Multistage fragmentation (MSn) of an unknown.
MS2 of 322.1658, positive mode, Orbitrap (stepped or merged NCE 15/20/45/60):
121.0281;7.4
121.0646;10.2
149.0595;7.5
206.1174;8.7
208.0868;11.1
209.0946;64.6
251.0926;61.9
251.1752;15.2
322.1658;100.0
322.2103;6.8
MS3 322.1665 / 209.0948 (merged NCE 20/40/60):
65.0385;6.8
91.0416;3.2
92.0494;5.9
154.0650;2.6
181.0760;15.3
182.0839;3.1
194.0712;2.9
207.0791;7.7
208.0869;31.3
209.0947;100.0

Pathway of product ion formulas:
C18H20N5O+, minus C5H9N2O gives C13H11N3+
1. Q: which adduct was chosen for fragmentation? [M+H]+
2. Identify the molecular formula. C18H19N5O
3. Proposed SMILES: O=C(NCc1ccc(-n2cnc3ccccc32)nc1)NC1CCC1
